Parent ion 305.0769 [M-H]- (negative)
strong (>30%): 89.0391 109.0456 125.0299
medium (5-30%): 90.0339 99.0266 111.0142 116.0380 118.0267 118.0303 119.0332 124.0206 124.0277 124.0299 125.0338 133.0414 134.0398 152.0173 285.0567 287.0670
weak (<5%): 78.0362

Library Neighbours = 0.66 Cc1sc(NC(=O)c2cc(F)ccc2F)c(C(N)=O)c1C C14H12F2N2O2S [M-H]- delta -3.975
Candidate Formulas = C15H15FN2O2S (+1.1 ppm), C12H14ClF3N4 (-5.7 ppm), C12H17Cl2FN4 (+9.0 ppm); 63 CHNOPSFCl formulas within 10 ppm
Formula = C15H15FN2O2S
Rdbe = 9
Groups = amide, benzene ring, thiophene, aryl fluoride
Smiles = Cc1ccc(F)cc1C(=O)Nc1sc(C)c(C)c1C(N)=O
Instrument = Bruker timsTOF Pro 2
Collision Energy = 60 eV
Ccs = 170.3
